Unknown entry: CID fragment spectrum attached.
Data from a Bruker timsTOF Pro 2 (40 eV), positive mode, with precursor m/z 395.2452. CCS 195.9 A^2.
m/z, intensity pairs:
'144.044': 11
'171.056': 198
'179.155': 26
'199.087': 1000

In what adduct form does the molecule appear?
[M+H]+
Calculated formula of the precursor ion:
C23H31N4O2+
Which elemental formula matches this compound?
C23H30N4O2
Please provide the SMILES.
CCn1ncc(C(=O)N2CCN(C(C)=O)C3(CCCCC3)C2)c1-c1ccccc1
